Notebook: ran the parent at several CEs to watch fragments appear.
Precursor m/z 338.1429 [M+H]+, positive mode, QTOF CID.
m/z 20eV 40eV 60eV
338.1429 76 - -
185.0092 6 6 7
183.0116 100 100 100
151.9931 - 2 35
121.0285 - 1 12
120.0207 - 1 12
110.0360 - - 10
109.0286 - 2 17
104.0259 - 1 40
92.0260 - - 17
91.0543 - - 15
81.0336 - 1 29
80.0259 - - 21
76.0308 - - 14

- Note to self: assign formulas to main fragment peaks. 183.0116 C8H7O3S+; 151.9931 C7H4O2S+; 104.0259 C7H4O+; 92.0260 C6H4O+; 91.0543 C7H7+; 81.0336 C5H5O+; 80.0259 C5H4O+; 76.0308 C6H4+
- Candidate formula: C17H23NO4S
- Enter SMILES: CS(=O)(=O)c1ccccc1C(=O)N1CCC(C2CCOC2)CC1
